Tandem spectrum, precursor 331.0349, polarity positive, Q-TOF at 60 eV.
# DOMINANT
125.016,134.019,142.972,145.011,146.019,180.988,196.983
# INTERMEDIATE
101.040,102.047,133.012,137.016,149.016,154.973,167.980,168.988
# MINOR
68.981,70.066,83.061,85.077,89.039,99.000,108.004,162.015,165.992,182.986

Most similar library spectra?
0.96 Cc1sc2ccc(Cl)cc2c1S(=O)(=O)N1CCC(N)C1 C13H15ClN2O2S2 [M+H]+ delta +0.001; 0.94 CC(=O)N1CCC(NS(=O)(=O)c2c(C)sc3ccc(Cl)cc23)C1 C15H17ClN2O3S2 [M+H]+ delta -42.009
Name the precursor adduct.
[M+H]+
Formulas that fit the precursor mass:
C10H13ClF6OS (-1.1 ppm), C9H15ClN2O7S (-3.7 ppm), C13H15ClN2O2S2 (+3.9 ppm), C11H17ClFO4PS (+5.6 ppm); 118 CHNOPSFCl formulas within 10 ppm
What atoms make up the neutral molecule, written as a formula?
C13H15ClN2O2S2
Q: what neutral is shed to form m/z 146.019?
C4H10ClN2O2S
Rings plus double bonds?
7
Report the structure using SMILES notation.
c1(Cl)ccc2sc(C)c(S(=O)(=O)NC3CCNC3)c2c1
